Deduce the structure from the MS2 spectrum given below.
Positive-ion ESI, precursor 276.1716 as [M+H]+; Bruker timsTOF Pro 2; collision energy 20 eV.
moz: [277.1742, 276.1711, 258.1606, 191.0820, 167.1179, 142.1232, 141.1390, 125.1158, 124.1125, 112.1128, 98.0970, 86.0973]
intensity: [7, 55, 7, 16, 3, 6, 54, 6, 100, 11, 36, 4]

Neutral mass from [M+H]+: 276.1716 - 1.0073 = 275.1643 Da.
Neutral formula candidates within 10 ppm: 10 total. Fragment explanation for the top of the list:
C12H22FN3O3 -0.7 ppm, 84%
C8H21N9S +0.9 ppm, 87%
C15H21N3O2 +3.4 ppm, 93%
C12H25N3O2S -8.8 ppm, 84%
C8H18FN9O +9.0 ppm, 84%
Checked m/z 258.1606 again - fits C15H20N3O+ under C15H21N3O2, nothing fits under C8H21N9S.
Fragment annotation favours C15H21N3O2, with a +3.4 ppm error and RDBE of 7.
Formulas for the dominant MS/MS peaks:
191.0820 C10H11N2O2+, loss of piperidine (C5H11N)
141.1390 C8H17N2+, loss of C7H5NO2
124.1125 C8H14N+, loss of C7H8N2O2
112.1128 C7H14N+, loss of C8H8N2O2
98.0970 C6H12N+, loss of C9H10N2O2
Final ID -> OC(CNc1nc2ccccc2o1)CN1CCCCC1 | C15H21N3O2
